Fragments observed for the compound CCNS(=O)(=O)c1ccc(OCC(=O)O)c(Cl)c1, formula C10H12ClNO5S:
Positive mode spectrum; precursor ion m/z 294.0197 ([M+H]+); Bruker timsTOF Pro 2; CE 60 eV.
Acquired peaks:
strong (>30%): 75.023 [C6H3+] 114.995 108.985 [C6H2Cl+] 111.000 [C6H4Cl+] 125.987 99.000 [C5H4Cl+] 87.000 79.018 142.990
medium (5-30%): 74.015 [C6H2+] 94.042 72.984 107.013 97.992
CCS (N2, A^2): 164.5
